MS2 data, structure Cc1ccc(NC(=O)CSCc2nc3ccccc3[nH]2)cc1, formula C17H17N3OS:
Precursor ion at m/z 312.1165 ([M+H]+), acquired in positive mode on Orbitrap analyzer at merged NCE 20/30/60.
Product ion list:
(79.0539,7)(C6H7+) (91.0539,8)(C7H7+) (105.0696,6) (108.0804,5)(C7H10N+) (119.0601,20)(C7H7N2+) (123.0799,4) (131.0602,22)(C8H7N2+) (132.0680,25)(C8H8N2+) (133.0646,51)(C9H9O+) (133.0760,7)(C8H9N2+) (150.0912,12)(C9H12NO+) (163.0324,100)(C8H7N2S+) (177.0482,5)(C9H9N2S+) (205.0430,42)(C10H9N2OS+) (294.1068,8)(C17H16N3S+) (312.1168,37)(C17H18N3OS+).
